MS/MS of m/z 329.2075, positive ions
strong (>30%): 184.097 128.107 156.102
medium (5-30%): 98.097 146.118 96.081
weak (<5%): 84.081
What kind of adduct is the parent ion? [M+H]+. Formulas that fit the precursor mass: C16H28N2O5 (+1.2 ppm), C9H26ClFN10 (-3.7 ppm), C16H29ClN4O (-8.4 ppm); 25 CHNOPSFCl formulas within 10 ppm. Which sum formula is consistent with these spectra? C16H28N2O5. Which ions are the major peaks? 184.097 C9H14NO3+, 156.102 C8H14NO2+, 128.107 C7H14NO+. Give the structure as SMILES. COC1CCCCN(CC(=O)N2CCC(OCCO)CC2)C1=O. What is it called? 1-{2-[4-(2-hydroxyethoxy)piperidin-1-yl]-2-oxoethyl}-3-methoxyazepan-2-one. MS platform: Bruker timsTOF Pro 2. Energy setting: 20/40/60 eV combined. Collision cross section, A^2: 178.4.
